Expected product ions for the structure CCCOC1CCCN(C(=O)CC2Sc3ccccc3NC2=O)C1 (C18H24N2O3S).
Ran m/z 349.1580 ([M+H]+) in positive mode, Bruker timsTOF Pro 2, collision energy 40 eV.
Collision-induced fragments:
Strong, 30-100%: 164.017
Medium, 5-30%: 84.082; 136.022; 144.139; 178.033; 188.017; 206.028
Weak, 0-5%: 150.038
